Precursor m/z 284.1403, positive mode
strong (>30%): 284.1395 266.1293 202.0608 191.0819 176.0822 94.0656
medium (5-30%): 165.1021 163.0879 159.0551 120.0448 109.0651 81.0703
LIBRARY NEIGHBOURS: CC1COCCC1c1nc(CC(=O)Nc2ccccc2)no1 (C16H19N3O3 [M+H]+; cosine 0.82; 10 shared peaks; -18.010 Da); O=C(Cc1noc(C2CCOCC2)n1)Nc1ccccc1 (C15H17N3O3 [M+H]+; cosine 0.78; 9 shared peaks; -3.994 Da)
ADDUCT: [M+H-H2O]+
NEUTRAL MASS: 301.1426
CANDIDATE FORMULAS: C16H19N3O3 (+3.1 ppm), C14H16FN7 (-5.1 ppm), C13H23ClF3NO (+5.2 ppm), C13H23N3O3S (-8.1 ppm), C9H24FN5OS2 (+9.8 ppm); 30 CHNOPSFCl formulas within 10 ppm
FORMULA: C16H19N3O3
PRECURSOR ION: C16H18N3O2+
FRAGMENTS: 266.1293 C16H16N3O+, 202.0608 C10H8N3O2+, 191.0819 C10H11N2O2+, 176.0822 C9H10N3O+, 94.0656 C6H8N+
NEUTRAL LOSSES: H2O (water) to 266.1293
SMILES: N(C(=O)Cc1noc(CC2(O)CCCC2)n1)c1ccccc1
INSTRUMENT: Bruker timsTOF Pro 2
COLLISION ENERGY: 20 eV
CCS: 174.6
